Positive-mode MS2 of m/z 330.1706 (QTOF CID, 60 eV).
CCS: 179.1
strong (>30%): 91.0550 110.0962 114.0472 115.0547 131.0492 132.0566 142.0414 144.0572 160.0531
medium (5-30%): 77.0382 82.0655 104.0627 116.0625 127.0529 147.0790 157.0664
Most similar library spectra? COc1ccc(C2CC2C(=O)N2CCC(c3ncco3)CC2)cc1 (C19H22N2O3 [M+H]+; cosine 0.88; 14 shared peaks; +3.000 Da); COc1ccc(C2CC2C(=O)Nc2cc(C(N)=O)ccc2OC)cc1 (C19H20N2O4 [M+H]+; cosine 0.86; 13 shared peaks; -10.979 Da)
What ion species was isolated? [M+H]+
Which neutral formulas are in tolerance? C11H25ClFN5O3 (+1.0 ppm), C19H23NO4 (+1.9 ppm), C14H29F2NOS2 (-7.7 ppm), C19H24ClN3 (-7.8 ppm), C16H27NO4S (-8.4 ppm); 35 CHNOPSFCl formulas within 10 ppm
Which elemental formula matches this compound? C19H23NO4
Proposed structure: c1cc(C2CC2C(=O)N2CCC3(C(=O)O)CCCC23)ccc1OC
